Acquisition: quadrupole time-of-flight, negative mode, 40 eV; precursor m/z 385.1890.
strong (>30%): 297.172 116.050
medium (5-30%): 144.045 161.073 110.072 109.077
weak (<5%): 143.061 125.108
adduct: [M+HCOO]-
formula: C19H24N4O2
smiles: CC(=O)N1c2ccccc2CC1C(=O)NC(C)c1cnn(C(C)C)c1
name: (2S)-1-acetyl-N-{1-[1-(propan-2-yl)-1H-pyrazol-4-yl]ethyl}-2,3-dihydro-1H-indole-2-carboxamide
